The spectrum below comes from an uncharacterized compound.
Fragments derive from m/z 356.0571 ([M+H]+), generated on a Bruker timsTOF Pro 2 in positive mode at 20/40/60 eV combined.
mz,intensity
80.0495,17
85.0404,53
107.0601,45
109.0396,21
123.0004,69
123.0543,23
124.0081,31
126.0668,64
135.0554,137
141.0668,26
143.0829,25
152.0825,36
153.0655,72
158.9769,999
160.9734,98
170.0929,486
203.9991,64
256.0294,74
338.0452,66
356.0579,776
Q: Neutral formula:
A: C15H15Cl2N3O3
Q: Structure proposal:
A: O=C(Cc1cccc(Cl)c1Cl)NC1COCC1Oc1cn[nH]c1
